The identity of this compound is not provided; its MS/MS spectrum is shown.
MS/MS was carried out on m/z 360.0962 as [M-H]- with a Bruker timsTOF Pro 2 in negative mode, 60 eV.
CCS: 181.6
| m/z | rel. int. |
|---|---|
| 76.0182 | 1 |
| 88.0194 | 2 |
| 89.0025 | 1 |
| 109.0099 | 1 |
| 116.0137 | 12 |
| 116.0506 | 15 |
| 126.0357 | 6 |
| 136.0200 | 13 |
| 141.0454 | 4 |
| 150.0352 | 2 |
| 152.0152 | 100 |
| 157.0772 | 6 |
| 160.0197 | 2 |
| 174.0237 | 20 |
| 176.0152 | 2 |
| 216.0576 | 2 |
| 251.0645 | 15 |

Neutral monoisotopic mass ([M-H]-): 360.0962 + 1.0073 = 361.1035 Da
Mass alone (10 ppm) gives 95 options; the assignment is C18H14F3N3O2, error -0.9 ppm, RDBE 12.
What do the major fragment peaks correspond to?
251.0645 C12H9F2N2O2-, loss of C6H4FN
157.0772 C10H9N2-, loss of C8H4F3NO2
152.0152 C7H3FNO2-, loss of C11H10F2N2
141.0454 C9H5N2-, loss of C9H8F3NO2
136.0200 C7H3FNO-, loss of C11H10F2N2O
126.0357 C6H5FNO-, loss of C12H8F2N2O
116.0137 C7H2NO-, loss of C11H11F3N2O
Fragments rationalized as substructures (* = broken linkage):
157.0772 *c1cn(-c2ccccc2)nc1C
152.0152 *Oc1cc(F)ccc1NC(*)=O
141.0454 *c1cn(-c2ccccc2)nc1*
136.0200 *C(=O)Nc1ccc(F)cc1*
Formula C18H14F3N3O2 - structure Cc1nn(-c2ccccc2)cc1C(=O)Nc1ccc(F)cc1OC(F)F.
